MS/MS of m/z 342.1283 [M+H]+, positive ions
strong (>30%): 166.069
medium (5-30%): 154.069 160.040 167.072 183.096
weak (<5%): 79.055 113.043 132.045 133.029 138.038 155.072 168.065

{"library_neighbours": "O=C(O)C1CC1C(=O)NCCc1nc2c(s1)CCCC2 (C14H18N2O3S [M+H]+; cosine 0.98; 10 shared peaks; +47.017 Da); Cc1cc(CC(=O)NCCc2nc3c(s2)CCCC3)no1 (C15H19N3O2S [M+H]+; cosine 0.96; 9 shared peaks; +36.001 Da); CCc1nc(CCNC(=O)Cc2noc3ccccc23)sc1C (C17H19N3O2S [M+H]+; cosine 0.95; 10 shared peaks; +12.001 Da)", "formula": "C18H19N3O2S", "groups": "amide, benzene ring, thiazole", "smiles": "O=C(Cc1noc2ccccc12)NCCc1nc2c(s1)CCCC2", "name": "2-(1,2-benzoxazol-3-yl)-N-[2-(4,5,6,7-tetrahydro-1,3-benzothiazol-2-yl)ethyl]acetamide", "instrument": "Bruker timsTOF Pro 2", "collision_energy": "40 eV", "ccs": "180.8"}
